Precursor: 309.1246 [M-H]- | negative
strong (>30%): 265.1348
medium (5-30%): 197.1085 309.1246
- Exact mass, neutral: 310.1317
- Molecular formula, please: C18H18N2O3
- Which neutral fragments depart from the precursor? CO2 (carbon dioxide) to 265.1348
- Structure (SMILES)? Cc1ccc(Cc2ccccn2)cc1NC(=O)C1(C(=O)O)CC1
- Which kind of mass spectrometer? Orbitrap ID-X
- Which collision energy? 20% (normalized)
